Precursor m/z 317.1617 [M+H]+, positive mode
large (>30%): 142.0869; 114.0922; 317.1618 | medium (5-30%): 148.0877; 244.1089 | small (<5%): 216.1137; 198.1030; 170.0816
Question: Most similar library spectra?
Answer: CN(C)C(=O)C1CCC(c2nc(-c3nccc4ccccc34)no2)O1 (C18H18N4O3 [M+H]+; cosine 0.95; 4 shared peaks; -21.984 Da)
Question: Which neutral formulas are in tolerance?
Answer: C16H20N4O3 (+2.8 ppm), C12H25FO8 (+3.4 ppm), C15H24O7 (+7.0 ppm), C13H26F2O4S (+7.7 ppm); 36 CHNOPSFCl formulas within 10 ppm
Question: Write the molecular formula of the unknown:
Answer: C16H20N4O3
Question: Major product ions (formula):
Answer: 148.0877 C8H10N3+; 142.0869 C7H12NO2+; 114.0922 C6H12NO+
Question: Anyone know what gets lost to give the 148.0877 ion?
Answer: C8H11NO3
Question: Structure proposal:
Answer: O1C(C(=O)N(C)C)CCC1c1nc(-c2ncccc2CC)no1
Question: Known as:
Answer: (2R,5S)-5-[3-(3-ethylpyridin-2-yl)-1,2,4-oxadiazol-5-yl]-N,N-dimethyloxolane-2-carboxamide
Question: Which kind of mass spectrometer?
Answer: Bruker timsTOF Pro 2
Question: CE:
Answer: 20 eV
Question: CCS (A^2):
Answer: 168.7
